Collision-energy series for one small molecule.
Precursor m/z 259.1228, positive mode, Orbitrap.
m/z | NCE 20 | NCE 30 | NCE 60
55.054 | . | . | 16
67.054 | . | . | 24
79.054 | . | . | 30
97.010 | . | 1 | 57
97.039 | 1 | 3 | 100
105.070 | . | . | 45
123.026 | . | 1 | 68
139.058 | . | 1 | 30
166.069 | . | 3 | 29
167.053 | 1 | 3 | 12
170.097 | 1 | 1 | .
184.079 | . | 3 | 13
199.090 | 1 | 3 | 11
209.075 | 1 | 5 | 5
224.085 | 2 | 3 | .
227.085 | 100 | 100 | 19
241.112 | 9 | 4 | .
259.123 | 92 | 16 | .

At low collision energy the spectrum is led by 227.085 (C10H15N2O2S+); at high energy, 97.039 (C4H5N2O+) takes over.
Precursor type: [M+H]+. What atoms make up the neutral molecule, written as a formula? C10H18N4O2S. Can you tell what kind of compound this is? Organoheterocyclic compounds > Biotin and derivatives. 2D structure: NNC(=O)CCCCC1SCC2NC(=O)NC21.
